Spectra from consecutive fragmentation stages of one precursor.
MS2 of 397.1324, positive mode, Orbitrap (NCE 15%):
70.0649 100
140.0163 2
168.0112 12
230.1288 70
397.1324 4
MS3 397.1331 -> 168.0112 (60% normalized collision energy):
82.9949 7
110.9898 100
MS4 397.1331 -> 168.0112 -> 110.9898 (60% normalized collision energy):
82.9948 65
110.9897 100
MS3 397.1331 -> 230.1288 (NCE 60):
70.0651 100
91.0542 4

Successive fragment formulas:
C20H21N4O3S+ -(C13H15N3O)-> C7H6NO2S+ -(C2H3NO)-> C5H3OS+
C20H21N4O3S+ -(C7H5NO2S)-> C13H16N3O+
Q: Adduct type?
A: [M+H]+
Q: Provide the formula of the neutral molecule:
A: C20H20N4O3S
Q: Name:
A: N-(2-{2-[3-(3-METHYLPHENYL)-1,2,4-OXADIAZOL-5-YL]PYRROLIDIN-1-YL}-2-OXOETHYL)THIOPHENE-2-CARBOXAMIDE
Q: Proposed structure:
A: Cc1cccc(-c2noc(C3CCCN3C(=O)CNC(=O)c3cccs3)n2)c1
